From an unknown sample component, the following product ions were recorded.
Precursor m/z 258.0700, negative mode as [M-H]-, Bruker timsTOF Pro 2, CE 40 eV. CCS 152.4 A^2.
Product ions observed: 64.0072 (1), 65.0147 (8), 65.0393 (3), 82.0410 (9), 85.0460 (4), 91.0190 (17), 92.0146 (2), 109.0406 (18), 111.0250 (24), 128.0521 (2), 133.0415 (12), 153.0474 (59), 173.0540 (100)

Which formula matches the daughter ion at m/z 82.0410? C3H4N3-
State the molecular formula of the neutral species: C10H11F2N3O3
How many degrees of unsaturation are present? 6
Functional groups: carboxylic acid, amide, pyrazole
Deduced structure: O=C(CC1CC(F)(F)C1)Nc1cc(C(=O)O)[nH]n1
